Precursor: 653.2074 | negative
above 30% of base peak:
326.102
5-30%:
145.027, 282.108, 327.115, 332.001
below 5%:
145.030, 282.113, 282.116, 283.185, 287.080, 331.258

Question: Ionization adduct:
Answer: [2M-H]-
Question: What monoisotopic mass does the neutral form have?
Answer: 327.1082
Question: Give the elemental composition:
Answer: C16H16F3NO3
Question: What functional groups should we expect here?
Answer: carboxylic acid, amide, benzene ring, pyrrolidine, aryl fluoride
Question: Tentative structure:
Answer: O=C(c1ccc(C(F)F)cc1F)N1CCC2(C(=O)O)CCCC12
Question: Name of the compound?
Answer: rac-(3aR,6aS)-1-[4-(difluoromethyl)-2-fluorobenzoyl]-octahydrocyclopenta[b]pyrrole-3a-carboxylic acid
Question: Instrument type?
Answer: Bruker timsTOF Pro 2
Question: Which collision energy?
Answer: 40 eV
Question: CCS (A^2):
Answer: 235.7
